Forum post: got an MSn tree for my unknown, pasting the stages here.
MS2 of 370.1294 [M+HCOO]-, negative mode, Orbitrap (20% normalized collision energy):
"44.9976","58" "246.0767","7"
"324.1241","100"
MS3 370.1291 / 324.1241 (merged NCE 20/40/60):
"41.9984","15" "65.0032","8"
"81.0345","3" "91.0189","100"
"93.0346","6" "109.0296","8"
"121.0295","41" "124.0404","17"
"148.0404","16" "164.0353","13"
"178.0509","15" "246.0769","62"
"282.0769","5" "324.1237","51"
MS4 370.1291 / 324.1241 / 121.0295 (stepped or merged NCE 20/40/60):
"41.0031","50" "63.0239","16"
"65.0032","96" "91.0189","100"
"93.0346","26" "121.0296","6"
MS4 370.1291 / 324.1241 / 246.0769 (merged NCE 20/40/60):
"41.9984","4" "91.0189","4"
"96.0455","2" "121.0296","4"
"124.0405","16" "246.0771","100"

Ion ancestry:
C20H20NO6-, minus CH2O2 gives C19H18NO4-, minus C12H13NO2 gives C7H5O2-
C20H20NO6-, minus CH2O2 gives C19H18NO4-, minus C6H6 gives C13H12NO4-
What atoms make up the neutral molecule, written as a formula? C19H19NO4
Structure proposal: O=C(NCC(O)(c1ccccc1)C1CC1)c1ccc2c(c1)OCO2
